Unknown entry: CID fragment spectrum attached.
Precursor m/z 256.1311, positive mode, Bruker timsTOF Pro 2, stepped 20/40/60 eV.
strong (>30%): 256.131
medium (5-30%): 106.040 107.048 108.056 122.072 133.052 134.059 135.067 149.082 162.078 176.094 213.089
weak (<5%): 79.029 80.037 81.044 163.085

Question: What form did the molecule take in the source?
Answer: [M+H]+
Question: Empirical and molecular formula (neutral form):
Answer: C12H13N7
Question: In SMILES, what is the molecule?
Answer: c12ncn(C)c1ncnc2N(C)Cc1ncccn1
